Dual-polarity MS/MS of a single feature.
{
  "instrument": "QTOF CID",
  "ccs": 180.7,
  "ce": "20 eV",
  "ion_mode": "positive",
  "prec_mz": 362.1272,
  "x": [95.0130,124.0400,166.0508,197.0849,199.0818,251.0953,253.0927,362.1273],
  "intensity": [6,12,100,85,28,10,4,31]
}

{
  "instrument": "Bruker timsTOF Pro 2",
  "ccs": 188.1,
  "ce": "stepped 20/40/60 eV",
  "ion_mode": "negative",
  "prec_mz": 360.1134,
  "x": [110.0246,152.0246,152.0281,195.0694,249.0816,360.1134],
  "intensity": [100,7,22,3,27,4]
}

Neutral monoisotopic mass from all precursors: 361.1199 from 362.1272 as [M+H]+; 361.1207 from 360.1134 as [M-H]-.
Q: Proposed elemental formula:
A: C18H20ClN3O3
Q: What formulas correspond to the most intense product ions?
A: from the [M-H]- precursor, 249.0816 C13H14ClN2O-; 195.0694 C10H12ClN2-; 152.0281 C8H7ClN-; 110.0246 C5H4NO2-
Q: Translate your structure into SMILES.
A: O=C(NCCC(=O)N1CCN(c2ccc(Cl)cc2)CC1)c1ccoc1
